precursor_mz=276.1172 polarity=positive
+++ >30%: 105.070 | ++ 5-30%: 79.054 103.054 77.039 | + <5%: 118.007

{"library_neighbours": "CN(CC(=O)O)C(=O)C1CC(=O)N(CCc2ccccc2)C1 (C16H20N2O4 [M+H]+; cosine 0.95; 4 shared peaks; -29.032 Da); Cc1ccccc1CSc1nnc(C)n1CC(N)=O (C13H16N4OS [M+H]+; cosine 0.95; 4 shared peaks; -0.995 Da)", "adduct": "[M+H]+", "neutral_mass": "275.1092", "candidate_formulas": "C8H16F3N3O4 (+2.3 ppm), C14H17N3OS (+2.5 ppm), C13H22ClNOS (-4.1 ppm), C8H20Cl2FN5 (+7.1 ppm), C6H16ClF2N7O (+9.6 ppm); 26 CHNOPSFCl formulas within 10 ppm", "formula": "C14H17N3OS", "smiles": "CC=CCSc1n[nH]c(=O)n1CCc1ccccc1", "instrument": "Bruker timsTOF Pro 2", "collision_energy": "40 eV", "ccs": "159.3"}
